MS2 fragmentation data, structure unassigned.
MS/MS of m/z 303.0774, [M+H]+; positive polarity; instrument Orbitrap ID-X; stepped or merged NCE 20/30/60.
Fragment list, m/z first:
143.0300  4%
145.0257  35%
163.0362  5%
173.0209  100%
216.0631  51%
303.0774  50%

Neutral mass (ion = [M+H]+): 303.0774 - 1.0073 = 302.0701 Da.
formula_candidates=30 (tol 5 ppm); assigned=C13H13F3N2OS; error=+0.2 ppm; rdbe=7
Diagnostic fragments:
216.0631 C10H9F3NO+, loss of C3H5NS
173.0209 C8H4F3O+, loss of C5H10N2S
145.0257 C7H4F3+, loss of C6H10N2OS
Annotation: CCSC1=NCCN1C(=O)c1ccc(C(F)(F)F)cc1, C13H13F3N2OS
